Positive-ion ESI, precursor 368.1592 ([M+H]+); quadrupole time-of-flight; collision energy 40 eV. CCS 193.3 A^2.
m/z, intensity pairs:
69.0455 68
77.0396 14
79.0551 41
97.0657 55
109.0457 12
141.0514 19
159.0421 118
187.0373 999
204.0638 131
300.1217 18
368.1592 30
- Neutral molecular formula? C18H20F3N3O2
- What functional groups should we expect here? amide; alcohol; benzene ring; imidazole; trifluoromethyl
- Please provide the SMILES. Cc1cc(C(F)(F)F)ccc1C(=O)NC1CC(Cn2ccnc2)CC1O
- Library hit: rac-N-[(1R,2R)-2-hydroxy-4-[(1H-imidazol-1-yl)methyl]cyclopentyl]-2-methyl-4-(trifluoromethyl)benzamide
